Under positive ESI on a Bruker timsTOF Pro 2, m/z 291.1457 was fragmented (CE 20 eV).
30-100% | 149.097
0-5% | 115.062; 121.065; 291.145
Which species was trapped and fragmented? [M+H]+
Composition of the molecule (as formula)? C14H18N4O3
Main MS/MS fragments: 149.097 C10H13O+
Substructures: amide; methoxy; benzene ring
Give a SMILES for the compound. c1(C(C)(C)C(=O)NCc2n[nH]c(=O)[nH]2)ccc(OC)cc1
